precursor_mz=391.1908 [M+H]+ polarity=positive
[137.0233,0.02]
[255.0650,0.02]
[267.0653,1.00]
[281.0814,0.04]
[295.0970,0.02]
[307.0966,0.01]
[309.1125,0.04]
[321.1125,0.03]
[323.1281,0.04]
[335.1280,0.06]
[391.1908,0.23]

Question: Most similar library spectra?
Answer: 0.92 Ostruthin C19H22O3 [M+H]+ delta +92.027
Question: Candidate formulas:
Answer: C25H26O4 (+1.1 ppm), C13H26F4N6OS (+2.6 ppm), C12H32Cl2N8S (-3.2 ppm), C12H31ClN6O4S (+4.9 ppm); 51 CHNOPSFCl formulas within 5 ppm
Question: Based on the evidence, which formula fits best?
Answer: C25H26O4
Question: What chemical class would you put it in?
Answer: Isoflavonoids / Isoflav-2-enes
Question: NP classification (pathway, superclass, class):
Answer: Shikimates and Phenylpropanoids / Isoflavonoids / Isoflavones
Question: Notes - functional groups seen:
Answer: phenol; benzene ring; prenyl
Question: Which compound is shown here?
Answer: Corylifol A
Question: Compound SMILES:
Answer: CC(C)=CCCC(C)=CCc1cc(-c2coc3cc(O)ccc3c2=O)ccc1O
Question: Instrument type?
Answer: Orbitrap ID-X
Question: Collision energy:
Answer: NCE 20%
